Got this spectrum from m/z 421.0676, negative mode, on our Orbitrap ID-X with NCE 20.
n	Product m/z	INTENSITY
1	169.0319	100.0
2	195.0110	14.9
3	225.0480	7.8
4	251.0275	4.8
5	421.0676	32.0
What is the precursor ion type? [M-H]-. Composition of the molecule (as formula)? C22H18N2O3S2. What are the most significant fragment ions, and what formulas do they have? 251.0275 C14H7N2OS-, 225.0480 C13H9N2S-, 195.0110 C9H7O3S-, 169.0319 C8H9O2S-. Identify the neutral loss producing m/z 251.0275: C8H10O2S. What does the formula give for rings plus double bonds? 15. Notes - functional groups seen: amide, sulfone, benzene ring, thiazole. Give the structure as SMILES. Cc1ccc(S(=O)(=O)CC(=O)Nc2nc(-c3ccc4ccccc4c3)cs2)cc1.
